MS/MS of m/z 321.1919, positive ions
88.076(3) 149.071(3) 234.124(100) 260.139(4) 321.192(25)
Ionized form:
[M+H]+
Q: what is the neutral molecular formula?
C16H24N4O3
Which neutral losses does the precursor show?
C4H9NO (morpholine) to 234.124
Any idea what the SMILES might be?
O=C(c1ccc(N2CCN(CCO)CC2)nc1)N1CCOCC1
MS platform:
Orbitrap ID-X
CE:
NCE 30
